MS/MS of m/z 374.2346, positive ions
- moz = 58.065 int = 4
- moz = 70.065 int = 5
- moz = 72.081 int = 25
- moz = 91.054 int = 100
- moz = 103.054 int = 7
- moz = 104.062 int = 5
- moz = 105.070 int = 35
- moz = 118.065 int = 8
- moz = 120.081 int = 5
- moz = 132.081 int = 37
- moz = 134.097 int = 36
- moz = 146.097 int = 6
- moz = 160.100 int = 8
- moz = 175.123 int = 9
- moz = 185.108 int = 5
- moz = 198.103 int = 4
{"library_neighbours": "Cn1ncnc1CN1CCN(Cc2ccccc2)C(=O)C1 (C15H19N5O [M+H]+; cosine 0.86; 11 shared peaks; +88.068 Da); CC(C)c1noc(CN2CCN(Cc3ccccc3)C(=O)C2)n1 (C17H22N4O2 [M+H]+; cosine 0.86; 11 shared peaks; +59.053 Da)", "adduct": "[M+H]+", "formula": "C23H27N5", "precursor_ion": "C23H28N5+", "diagnostic_ions": "91.054 = benzyl/tropylium", "class": "Azoles / Pyrazoles", "smiles": "Cc1nn(-c2ccccc2)c(C)c1C=NN1CCN(Cc2ccccc2)CC1", "name": "SANT-1", "instrument": "Orbitrap ID-X", "collision_energy": "NCE 60%"}
